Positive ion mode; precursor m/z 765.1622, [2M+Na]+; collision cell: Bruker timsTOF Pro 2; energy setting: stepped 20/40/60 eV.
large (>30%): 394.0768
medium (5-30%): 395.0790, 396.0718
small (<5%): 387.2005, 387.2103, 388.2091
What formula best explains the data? C16H21NO5S2
